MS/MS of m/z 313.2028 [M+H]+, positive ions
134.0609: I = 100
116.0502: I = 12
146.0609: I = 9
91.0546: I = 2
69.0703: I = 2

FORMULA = C18H24N4O
FRAGMENTS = 146.0609 C9H8NO+; 134.0609 C8H8NO+; 116.0502 C8H6N+
SMILES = CC(C)CC1(CNC(=O)c2ccccc2Cn2cncn2)CC1
INSTRUMENT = Bruker timsTOF Pro 2
COLLISION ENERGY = 40 eV
CCS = 183.9
